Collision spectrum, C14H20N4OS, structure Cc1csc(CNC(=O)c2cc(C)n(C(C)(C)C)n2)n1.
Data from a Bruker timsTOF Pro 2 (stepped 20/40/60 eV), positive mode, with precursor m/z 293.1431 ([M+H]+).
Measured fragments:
Tall [over 30%] | 237.0809 [C10H13N4OS+] 112.0223 [C5H6NS+] 109.0404 [C5H5N2O+]
Medium [5 to 30%] | 293.1433 [C14H21N4OS+] 220.0543 [C10H10N3OS+] 129.0486 [C5H9N2S+] 72.0031 70.9952
Short [up to 5%] | 219.0702 [C10H11N4S+] 85.0110
Collision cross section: 174.4
